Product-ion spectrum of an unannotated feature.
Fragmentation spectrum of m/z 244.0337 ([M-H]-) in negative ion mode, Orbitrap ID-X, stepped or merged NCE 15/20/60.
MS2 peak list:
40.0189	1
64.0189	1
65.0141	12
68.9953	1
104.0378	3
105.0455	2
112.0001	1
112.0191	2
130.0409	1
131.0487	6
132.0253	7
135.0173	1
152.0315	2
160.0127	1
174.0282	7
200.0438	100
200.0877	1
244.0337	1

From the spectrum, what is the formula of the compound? C9H6F3N3O2. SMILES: Cc1cc(C(=O)O)n2nc(C(F)(F)F)cc2n1.
